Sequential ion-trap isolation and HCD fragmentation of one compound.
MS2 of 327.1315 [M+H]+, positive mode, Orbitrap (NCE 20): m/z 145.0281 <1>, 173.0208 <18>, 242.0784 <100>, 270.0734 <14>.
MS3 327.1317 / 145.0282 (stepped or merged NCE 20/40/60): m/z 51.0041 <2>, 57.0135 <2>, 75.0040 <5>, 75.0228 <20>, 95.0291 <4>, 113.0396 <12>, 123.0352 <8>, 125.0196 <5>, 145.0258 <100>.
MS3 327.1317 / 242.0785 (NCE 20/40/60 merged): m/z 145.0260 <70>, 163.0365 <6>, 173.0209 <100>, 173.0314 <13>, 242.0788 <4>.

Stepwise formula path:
C16H18F3N2O2+, minus C4H7NO gives C12H11F3NO+
Formula: C16H17F3N2O2
Smiles: O=C(NC1CC1)C1CCCN1C(=O)c1cccc(C(F)(F)F)c1
